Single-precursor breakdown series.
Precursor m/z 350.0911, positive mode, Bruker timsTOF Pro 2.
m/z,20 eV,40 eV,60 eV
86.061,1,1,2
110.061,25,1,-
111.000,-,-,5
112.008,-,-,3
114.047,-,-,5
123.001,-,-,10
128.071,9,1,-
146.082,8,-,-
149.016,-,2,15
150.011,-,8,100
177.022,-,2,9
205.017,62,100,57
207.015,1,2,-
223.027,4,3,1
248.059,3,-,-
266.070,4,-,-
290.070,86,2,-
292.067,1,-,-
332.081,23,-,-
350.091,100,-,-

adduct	[M+H]+
fragments	332.081 C16H15ClN3O3+; 290.070 C14H13ClN3O2+; 205.017 C10H6ClN2O+; 110.061 C6H8NO+
formula	C16H16ClN3O4
smiles	O=C(O)CC1CN(C(=O)c2cc(-c3ccc(Cl)cc3)n[nH]2)CCO1
name	2-{4-[3-(4-chlorophenyl)-1H-pyrazole-5-carbonyl]morpholin-2-yl}acetic acid
